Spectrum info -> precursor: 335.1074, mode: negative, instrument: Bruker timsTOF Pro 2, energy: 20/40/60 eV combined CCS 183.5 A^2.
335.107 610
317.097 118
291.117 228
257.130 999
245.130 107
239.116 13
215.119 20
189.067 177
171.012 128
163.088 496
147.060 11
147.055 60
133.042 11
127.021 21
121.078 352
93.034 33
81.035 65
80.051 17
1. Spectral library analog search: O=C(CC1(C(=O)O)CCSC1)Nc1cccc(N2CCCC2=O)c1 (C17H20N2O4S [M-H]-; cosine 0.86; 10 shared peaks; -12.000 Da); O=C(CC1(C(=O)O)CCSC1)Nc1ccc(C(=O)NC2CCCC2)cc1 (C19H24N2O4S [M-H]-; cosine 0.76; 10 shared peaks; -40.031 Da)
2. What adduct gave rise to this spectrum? [M-H]-
3. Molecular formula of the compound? C16H20N2O4S
4. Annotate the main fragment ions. 257.130 C15H17N2O2-, 163.088 C9H11N2O-, 121.078 C7H9N2-
5. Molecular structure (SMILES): c1(NC(C)=O)cc(NC(=O)CC2(C(=O)O)CCSC2)ccc1C
